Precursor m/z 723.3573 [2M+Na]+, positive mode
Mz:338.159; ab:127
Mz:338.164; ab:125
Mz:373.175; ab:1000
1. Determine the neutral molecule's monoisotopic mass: 350.1855
2. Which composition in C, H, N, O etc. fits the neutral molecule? C19H22N6O
3. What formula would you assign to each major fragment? 373.175 C19H22N6NaO+
4. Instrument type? Bruker timsTOF Pro 2
5. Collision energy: 20 eV
6. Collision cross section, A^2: 259.5
